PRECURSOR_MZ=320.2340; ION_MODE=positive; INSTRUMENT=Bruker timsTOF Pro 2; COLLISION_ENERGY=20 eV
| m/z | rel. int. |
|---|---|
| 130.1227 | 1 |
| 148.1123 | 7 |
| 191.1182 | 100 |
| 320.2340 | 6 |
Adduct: [M+H]+. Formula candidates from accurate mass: C15H30FN3O3 (-1.2 ppm), C18H29N3O2 (+2.3 ppm), C13H30ClN7 (+5.0 ppm); 10 CHNOPSFCl formulas within 10 ppm. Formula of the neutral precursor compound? C18H29N3O2. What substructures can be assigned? urea, pyridine, morpholine. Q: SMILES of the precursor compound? N(C(=O)N1CCOC(C)(CC)C1)C(c1ncccc1C)C(C)C.
